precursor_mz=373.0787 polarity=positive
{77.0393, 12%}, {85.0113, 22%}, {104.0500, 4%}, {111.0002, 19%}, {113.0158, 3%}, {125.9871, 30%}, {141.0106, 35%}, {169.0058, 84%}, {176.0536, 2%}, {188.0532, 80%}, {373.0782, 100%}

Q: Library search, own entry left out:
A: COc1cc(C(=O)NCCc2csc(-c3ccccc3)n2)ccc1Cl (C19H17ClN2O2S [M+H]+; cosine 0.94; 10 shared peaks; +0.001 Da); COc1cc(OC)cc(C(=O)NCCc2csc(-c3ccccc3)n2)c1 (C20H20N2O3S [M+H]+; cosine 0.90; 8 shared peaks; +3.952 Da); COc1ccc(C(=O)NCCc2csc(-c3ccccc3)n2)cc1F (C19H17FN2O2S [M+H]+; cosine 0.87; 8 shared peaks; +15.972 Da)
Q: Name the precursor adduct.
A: [M+H]+
Q: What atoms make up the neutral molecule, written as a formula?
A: C19H17ClN2O2S
Q: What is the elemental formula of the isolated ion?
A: C19H18ClN2O2S+
Q: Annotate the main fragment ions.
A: 188.0532 C11H10NS+; 169.0058 C8H6ClO2+; 141.0106 C7H6ClO+
Q: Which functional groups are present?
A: amide, methoxy, benzene ring, thiazole, aryl chloride
Q: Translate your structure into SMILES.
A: COc1cc(Cl)cc(C(=O)NCCc2csc(-c3ccccc3)n2)c1
Q: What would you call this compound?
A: 3-chloro-5-methoxy-N-[2-(2-phenyl-1,3-thiazol-4-yl)ethyl]benzamide
Q: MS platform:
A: Bruker timsTOF Pro 2
Q: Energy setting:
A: stepped 20/40/60 eV
Q: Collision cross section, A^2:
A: 190.2
